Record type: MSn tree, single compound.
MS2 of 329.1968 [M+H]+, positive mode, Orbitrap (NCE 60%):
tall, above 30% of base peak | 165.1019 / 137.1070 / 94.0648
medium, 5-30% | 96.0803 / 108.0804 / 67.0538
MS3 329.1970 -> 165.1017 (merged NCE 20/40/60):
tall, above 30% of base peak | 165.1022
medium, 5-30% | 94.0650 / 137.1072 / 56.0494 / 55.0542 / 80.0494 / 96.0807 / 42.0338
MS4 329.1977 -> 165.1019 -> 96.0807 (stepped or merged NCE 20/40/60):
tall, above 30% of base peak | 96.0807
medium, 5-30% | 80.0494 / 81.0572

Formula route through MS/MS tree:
C18H25N4O2+ -(C9H12N2O)-> C9H13N2O+ -(C3H3NO)-> C6H10N+
FORMULA: C18H24N4O2
SMILES: Cc1c(C2CCN(C(=O)NCCc3ccccc3)CC2)noc1N
NAME: 4-(5-AMINO-4-METHYL-1,2-OXAZOL-3-YL)-N-(2-PHENYLETHYL)PIPERIDINE-1-CARBOXAMIDE
